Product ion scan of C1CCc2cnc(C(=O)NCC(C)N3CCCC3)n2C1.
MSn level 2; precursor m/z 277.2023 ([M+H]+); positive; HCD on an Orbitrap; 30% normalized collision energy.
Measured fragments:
# large [>30%]
206.129 [C11H16N3O+]
# medium [5-30%]
112.112 [C7H14N+]	123.092 [C7H11N2+]	277.203 [C15H25N4O+]
# small [<5%]
155.118 [C8H15N2O+]
